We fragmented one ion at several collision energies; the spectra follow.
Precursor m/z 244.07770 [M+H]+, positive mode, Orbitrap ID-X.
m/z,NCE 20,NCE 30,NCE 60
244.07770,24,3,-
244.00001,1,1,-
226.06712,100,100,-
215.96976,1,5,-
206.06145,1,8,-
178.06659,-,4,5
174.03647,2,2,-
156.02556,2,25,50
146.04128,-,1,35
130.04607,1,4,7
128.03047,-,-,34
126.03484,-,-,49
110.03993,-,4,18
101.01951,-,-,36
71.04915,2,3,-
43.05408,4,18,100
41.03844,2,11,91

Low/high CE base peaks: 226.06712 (C11H10F2NO2+) / 43.05408 (C3H7+).
Write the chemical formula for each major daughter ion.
226.06712 C11H10F2NO2+, 156.02556 C7H4F2NO+, 146.04128 C6H6F2NO+, 128.03047 C6H4F2N+, 126.03484 C6H5FNO+, 110.03993 C6H5FN+, 43.05408 C3H7+, 41.03844 C3H5+
So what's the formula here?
C11H11F2NO3
Give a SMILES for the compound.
CC(C)C(=O)Nc1cc(C(=O)O)c(F)cc1F
